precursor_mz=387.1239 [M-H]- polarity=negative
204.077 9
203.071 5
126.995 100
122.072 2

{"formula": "C19H21ClN4O3", "precursor_ion": "C19H20ClN4O3-", "smiles": "CCc1ncc(NC(=O)C2CC(=O)N(CCOc3ccccc3Cl)C2)cn1", "instrument": "Bruker timsTOF Pro 2", "collision_energy": "40 eV", "ccs": "218.7"}
